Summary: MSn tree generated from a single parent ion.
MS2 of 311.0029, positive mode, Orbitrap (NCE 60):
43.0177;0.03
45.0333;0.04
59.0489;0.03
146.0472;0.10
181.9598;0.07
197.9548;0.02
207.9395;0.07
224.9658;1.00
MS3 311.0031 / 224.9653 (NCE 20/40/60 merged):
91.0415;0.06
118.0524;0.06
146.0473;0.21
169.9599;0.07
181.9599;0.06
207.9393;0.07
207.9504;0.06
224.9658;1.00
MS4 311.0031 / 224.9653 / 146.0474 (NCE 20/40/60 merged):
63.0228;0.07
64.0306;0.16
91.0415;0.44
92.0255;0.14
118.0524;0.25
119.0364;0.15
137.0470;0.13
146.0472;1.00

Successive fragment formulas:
C12H12BrN2O3+, minus C4H6O2 gives C8H6BrN2O+, minus Br gives C8H6N2O+
adduct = [M+H]+
formula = C12H11BrN2O3
smiles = CC(Cn1cnc2ccc(Br)cc2c1=O)C(=O)O
